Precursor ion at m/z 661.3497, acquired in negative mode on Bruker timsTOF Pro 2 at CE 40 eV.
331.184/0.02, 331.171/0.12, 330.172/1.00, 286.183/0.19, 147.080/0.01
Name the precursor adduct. [2M-H]-
Which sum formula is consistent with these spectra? C19H25NO4
Identify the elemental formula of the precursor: C38H49N2O8-
functional_groups: carboxylic acid; amide; benzene ring
Inferred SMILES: O=C(O)CC1CCCN(C(=O)c2ccc(OCC3CC3)cc2)CC1
